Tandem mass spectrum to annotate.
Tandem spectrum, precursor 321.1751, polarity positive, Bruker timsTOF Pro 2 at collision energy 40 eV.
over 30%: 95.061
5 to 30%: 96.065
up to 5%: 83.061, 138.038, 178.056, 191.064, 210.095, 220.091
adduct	[M+H]+
formula	C16H24N4OS
smiles	CC1CN(C(CNCc2nccn2C)c2cccs2)CCO1
